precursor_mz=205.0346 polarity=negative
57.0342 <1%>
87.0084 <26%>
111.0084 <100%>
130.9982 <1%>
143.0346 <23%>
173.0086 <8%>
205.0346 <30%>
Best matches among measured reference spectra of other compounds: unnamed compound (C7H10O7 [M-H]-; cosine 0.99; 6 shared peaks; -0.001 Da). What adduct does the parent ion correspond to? [M-H]-. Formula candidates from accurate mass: C6H5F3N4O (+1.6 ppm), C8H11FO3S (+2.8 ppm), C7H10O7 (-3.8 ppm); 4 CHNOPSFCl formulas within 5 ppm. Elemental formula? C7H10O7. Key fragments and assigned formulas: 173.0086 C6H5O6-, 143.0346 C6H7O4-, 111.0084 C5H3O3-, 87.0084 C3H3O3-. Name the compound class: Organic acids and derivatives > Carboxylic acids and derivatives > Tricarboxylic acids and derivatives. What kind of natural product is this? Fatty acids / Fatty Acids and Conjugates / Hydroxy fatty acids. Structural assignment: COC(=O)C(O)(CC(=O)O)CC(=O)O. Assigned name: 3-Hydroxy-3-(methoxycarbonyl)pentanedioic acid. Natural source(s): Citrus trifoliata. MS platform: Orbitrap ID-X. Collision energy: 15% (normalized).
